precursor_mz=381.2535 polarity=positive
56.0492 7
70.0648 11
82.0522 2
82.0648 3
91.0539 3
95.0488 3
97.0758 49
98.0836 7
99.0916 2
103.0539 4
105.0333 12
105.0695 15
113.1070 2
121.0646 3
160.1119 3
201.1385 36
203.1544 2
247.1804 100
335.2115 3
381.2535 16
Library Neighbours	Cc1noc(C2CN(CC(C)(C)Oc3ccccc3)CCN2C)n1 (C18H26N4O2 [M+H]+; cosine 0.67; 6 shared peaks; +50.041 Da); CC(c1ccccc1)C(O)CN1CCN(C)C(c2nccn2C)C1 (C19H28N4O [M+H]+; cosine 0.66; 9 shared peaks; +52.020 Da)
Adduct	[M+H]+
Candidate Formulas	C24H32N2O2 (-0.4 ppm), C14H30F2N8O2 (+0.6 ppm), C16H34ClFN6O (-1.2 ppm), C21H33FN2O3 (-3.4 ppm); 15 CHNOPSFCl formulas within 5 ppm
Formula	C24H32N2O2
Fragments	247.1804 C15H23N2O+; 201.1385 C13H17N2+; 105.0695 C8H9+; 105.0333 C7H5O+; 98.0836 C5H10N2+; 97.0758 C5H9N2+; 70.0648 C4H8N+; 56.0492 C3H6N+
Class	Organic oxygen compounds > Organooxygen compounds > Carbonyl compounds
Smiles	CCOC(CN1CCN(CC(C)C(=O)c2ccccc2)CC1)c1ccccc1
Name	Eprazinone
Instrument	Orbitrap ID-X
Collision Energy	NCE 20/30/60 merged
